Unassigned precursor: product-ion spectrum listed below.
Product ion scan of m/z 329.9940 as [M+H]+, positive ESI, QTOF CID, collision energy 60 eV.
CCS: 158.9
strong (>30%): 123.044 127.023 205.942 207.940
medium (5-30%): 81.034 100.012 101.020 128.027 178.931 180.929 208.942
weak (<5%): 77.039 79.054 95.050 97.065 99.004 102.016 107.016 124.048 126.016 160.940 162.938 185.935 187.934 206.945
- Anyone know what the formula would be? C13H10BrF2NO2
- Structural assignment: Cc1cc(C(=O)Nc2c(F)cc(F)cc2Br)c(C)o1
